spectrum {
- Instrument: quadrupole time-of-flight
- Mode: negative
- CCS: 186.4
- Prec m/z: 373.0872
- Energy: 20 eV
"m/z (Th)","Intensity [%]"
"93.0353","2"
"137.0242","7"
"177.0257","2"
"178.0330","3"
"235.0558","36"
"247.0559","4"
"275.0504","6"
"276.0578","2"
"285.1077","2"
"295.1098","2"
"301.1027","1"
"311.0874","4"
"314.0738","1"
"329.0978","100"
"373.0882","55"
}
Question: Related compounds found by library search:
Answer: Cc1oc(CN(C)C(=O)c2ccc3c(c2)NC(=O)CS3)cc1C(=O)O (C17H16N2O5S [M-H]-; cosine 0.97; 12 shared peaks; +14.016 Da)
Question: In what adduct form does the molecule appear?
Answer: [M-H]-
Question: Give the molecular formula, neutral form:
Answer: C18H18N2O5S
Question: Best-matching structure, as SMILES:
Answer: Cc1oc(CN(C)C(=O)c2ccc3c(c2)NC(=O)C(C)S3)cc1C(=O)O
